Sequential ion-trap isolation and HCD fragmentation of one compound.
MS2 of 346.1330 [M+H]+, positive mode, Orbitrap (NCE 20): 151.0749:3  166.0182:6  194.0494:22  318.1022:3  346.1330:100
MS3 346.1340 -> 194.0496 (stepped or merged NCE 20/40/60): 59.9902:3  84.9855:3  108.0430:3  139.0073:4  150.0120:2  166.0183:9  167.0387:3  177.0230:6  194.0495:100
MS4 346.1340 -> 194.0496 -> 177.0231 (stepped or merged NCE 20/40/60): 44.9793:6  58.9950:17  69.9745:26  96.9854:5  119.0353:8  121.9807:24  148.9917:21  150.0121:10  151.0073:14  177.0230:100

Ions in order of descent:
C16H20N5O2S+ -(C9H12O2)-> C7H8N5S+ -(H3N)-> C7H5N4S+
Question: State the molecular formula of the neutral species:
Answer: C16H19N5O2S
Question: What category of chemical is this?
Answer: Imidazopyrimidines / Purines and purine derivatives
Question: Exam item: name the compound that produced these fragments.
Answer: 8-{[2-(4-propoxyphenoxy)ethyl]sulfanyl}-9H-purin-6-amine
Question: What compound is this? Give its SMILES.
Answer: c12[nH]c(SCCOc3ccc(OCCC)cc3)nc1ncnc2N
